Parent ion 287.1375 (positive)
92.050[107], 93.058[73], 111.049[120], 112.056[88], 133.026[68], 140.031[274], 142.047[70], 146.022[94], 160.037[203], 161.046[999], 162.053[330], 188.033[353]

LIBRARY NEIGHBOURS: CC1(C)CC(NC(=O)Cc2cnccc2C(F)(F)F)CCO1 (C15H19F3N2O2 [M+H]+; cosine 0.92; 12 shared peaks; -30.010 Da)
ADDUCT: [M+H]+
NEUTRAL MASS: 286.1293
FORMULA: C14H17F3N2O
PRECURSOR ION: C14H18F3N2O+
FRAGMENTS: 188.033 C8H5F3NO+, 162.053 C7H7F3N+, 161.046 C7H6F3N+
RDBE: 6
SMILES: CCC1(NC(=O)Cc2cnccc2C(F)(F)F)CCC1
INSTRUMENT: Bruker timsTOF Pro 2
COLLISION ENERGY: 60 eV
CCS: 167.3
